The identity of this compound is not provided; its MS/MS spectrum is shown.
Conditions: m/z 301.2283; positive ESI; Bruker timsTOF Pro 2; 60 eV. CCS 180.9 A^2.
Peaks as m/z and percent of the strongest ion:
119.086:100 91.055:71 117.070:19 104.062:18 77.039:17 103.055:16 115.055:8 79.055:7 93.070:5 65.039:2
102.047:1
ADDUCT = [M+H]+
FORMULA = C19H28N2O
SMILES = Cc1cccc(CNC2(C(=O)NCC3CC3)CCCC2)c1C
